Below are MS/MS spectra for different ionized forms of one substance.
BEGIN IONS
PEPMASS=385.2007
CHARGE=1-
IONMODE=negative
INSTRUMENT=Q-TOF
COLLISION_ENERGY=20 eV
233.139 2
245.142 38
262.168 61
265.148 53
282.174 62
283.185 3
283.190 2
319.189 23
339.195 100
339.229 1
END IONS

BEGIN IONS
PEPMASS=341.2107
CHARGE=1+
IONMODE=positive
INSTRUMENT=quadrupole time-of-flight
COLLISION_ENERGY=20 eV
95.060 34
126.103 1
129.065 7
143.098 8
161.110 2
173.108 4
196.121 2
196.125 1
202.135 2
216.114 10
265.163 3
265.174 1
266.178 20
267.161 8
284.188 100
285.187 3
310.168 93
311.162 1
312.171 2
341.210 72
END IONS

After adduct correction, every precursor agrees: 340.2025 from 385.2007 as [M+HCOO]-, 340.2034 from 341.2107 as [M+H]+.
1. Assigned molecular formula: C15H25FN6O2
2. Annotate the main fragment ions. from the [M+HCOO]- precursor, 339.195 C15H24FN6O2-; 282.174 C13H21FN5O-; 265.148 C13H18FN4O-; 262.168 C13H20N5O-; 245.142 C10H18FN4O2-
3. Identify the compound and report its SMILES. CNC(=O)NCCC(=O)NCC1CC(F)CN1Cc1ccnn1C
